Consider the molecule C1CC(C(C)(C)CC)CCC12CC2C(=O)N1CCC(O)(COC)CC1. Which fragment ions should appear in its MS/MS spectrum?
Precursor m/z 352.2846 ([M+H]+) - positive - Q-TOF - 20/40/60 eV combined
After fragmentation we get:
m/e	Rel. Int.	Ion
352.286	999	C21H38NO3+
146.119	335	C7H16NO2+
128.108	185	C7H14NO+
96.082	181	C6H10N+
334.275	88	C21H36NO2+
109.102	57	C8H13+
189.165	47	C14H21+
95.087	43	C7H11+
107.087	38	C8H11+
105.071	38	C8H9+
133.102	36
91.055	36	C7H7+
81.071	35	C6H9+
119.086	33	C9H11+
207.175	32	C14H23O+
93.071	32	C7H9+
79.056	30	C6H7+
123.118	29	C9H15+
109.066	28	C7H9O+
137.097	20	C9H13O+
